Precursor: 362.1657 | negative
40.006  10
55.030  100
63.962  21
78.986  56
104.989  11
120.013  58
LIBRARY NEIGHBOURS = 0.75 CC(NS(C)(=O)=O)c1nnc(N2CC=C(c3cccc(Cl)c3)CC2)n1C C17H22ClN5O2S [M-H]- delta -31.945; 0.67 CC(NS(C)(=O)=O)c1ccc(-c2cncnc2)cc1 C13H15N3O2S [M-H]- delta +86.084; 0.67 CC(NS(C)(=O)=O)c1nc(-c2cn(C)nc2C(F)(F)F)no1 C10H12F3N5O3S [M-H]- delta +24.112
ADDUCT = [M-H]-
NEUTRAL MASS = 363.1729
FORMULA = C17H25N5O2S
SMILES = Cc1ccc(C2CCN(c3nnc(C(C)NS(C)(=O)=O)n3C)C2)cc1
INSTRUMENT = Orbitrap ID-X
COLLISION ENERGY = NCE 60
